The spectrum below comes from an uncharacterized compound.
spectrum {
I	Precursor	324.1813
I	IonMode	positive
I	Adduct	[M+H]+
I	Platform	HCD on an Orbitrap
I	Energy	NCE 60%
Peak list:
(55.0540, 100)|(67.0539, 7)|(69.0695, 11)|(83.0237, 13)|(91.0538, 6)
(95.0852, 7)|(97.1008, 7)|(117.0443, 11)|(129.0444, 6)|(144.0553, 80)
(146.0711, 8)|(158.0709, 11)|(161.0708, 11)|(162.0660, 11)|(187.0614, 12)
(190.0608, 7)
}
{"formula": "C18H21N5O", "smiles": "Cc1nnc(-c2nnc(NCC3CCCCC3)c3ccccc23)o1", "name": "N-(CYCLOHEXYLMETHYL)-4-(5-METHYL-1,3,4-OXADIAZOL-2-YL)PHTHALAZIN-1-AMINE"}
